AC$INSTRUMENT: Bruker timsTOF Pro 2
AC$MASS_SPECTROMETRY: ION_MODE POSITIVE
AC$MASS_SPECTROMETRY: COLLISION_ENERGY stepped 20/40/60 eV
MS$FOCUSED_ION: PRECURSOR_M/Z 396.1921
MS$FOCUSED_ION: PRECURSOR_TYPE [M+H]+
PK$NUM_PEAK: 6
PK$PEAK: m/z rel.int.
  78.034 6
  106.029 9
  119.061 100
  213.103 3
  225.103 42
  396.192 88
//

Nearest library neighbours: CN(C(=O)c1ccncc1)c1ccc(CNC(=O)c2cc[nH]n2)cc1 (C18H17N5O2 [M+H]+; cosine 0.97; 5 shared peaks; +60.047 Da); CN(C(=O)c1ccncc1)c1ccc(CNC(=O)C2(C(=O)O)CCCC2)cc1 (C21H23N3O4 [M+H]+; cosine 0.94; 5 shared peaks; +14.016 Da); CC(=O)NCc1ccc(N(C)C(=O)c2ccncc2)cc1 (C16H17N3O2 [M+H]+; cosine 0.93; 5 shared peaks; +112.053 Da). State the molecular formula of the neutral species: C22H25N3O4. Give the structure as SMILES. CN(C(=O)c1ccncc1)c1ccc(CNC(=O)C2CCC(C(=O)O)CC2)cc1.
